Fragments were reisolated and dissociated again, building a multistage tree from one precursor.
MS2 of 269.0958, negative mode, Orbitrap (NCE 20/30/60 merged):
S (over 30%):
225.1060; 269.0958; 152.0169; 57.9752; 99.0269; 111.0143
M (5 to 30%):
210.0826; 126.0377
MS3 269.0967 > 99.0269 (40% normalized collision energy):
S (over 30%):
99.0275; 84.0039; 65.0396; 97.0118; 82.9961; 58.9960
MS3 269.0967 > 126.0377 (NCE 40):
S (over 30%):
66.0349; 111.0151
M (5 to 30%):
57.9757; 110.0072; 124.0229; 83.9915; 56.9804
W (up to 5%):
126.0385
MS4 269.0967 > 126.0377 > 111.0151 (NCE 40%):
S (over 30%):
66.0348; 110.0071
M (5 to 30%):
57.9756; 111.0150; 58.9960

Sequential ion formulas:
C12H17N2O3S- -(C6H9NO3)-> C6H8NS- -(CH3)-> C5H5NS-
{"adduct": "[M-H]-", "formula": "C12H18N2O3S", "smiles": "CCCN(CC(=O)O)C(=O)c1ncsc1C(C)C"}
